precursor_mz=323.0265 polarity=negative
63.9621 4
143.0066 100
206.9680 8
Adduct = [M-H]-
Neutral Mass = 324.0347
Candidate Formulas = C11H8N4O8 (-1.3 ppm), C11H14ClFN2O4S (-2.8 ppm), C12H9FN4O4S (+2.8 ppm), C9H14Cl2N6OS (+3.4 ppm), C20H8N2OS (-6.0 ppm); 109 CHNOPSFCl formulas within 10 ppm
Formula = C11H14ClFN2O4S
Smiles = CNC(=O)C(CO)NS(=O)(=O)Cc1ccc(F)c(Cl)c1
Instrument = Bruker timsTOF Pro 2
Collision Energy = 40 eV
Ccs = 166.9
